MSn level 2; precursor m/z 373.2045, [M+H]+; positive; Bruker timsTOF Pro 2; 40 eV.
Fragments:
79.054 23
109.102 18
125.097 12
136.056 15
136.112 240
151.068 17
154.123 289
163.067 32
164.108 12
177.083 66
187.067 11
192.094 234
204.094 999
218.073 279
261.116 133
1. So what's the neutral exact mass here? 372.1962
2. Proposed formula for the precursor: C20H26FN4O2+
3. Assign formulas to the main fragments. 218.073 C11H9FN3O+, 204.094 C11H11FN3+, 154.123 C9H16NO+
4. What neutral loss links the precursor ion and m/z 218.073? C9H17NO
5. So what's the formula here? C20H25FN4O2
6. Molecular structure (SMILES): Cc1cc(NC(=O)CN2CCC(O)C23CCCC3)n(-c2ccc(F)cc2)n1
